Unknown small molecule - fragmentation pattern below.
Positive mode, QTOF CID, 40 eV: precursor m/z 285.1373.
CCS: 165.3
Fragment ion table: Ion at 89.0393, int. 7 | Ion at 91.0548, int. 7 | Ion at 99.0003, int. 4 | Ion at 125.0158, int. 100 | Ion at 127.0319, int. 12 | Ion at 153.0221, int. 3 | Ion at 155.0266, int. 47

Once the [M+H]+ adduct is accounted for, M = 285.1373 - 1.0073 = 284.1300 Da.
Of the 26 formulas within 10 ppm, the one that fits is C14H21ClN2O2 (+3.1 ppm, RDBE 5).
Candidate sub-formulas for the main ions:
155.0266 C8H8ClO+, loss of C6H14N2O
127.0319 C7H8Cl+, loss of C7H14N2O2
125.0158 C7H6Cl+, loss of C7H16N2O2; chlorobenzyl
99.0003 C5H4Cl+, loss of C9H18N2O2
91.0548 C7H7+, loss of C7H15ClN2O2; benzyl/tropylium
89.0393 C7H5+, loss of C7H17ClN2O2
Q: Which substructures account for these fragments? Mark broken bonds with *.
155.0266 *Cc1cc(Cl)ccc1OC
127.0319 *Cc1cc(Cl)ccc1*
125.0158 *Cc1cc(Cl)ccc1*
Verdict: COc1ccc(Cl)cc1CN1CCN(CCO)CC1 (formula C14H21ClN2O2).
